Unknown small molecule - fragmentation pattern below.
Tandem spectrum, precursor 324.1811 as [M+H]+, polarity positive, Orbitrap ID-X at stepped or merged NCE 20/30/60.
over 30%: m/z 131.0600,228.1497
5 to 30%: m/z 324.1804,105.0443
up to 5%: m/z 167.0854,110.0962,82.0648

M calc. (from [M+H]+): 324.1811 - 1.0073 = 323.1738 Da
Got 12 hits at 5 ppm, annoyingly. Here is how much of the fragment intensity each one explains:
C13H21F4N5 +1.6 ppm, 40%
C17H25NO5 +1.7 ppm, 40%
C18H21N5O -2.4 ppm, 100%
C11H26N5O4P +4.9 ppm, 42%
Record: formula C18H21N5O; mass accuracy -2.4 ppm; RDBE 11; chosen by fragment support.
Annotated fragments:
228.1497 C14H18N3+, loss of C4H4N2O
131.0600 C8H7N2+, loss of C10H15N3O
105.0443 C6H5N2+, loss of C12H17N3O
Here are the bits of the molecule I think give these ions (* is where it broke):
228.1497 *CC1CCN(Cc2cn3ccccc3n2)CC1
131.0600 *Cc1cn2ccccc2n1
All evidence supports C18H21N5O with the connectivity c1ccn2cc(CN3CCC(COc4cnccn4)CC3)nc2c1.
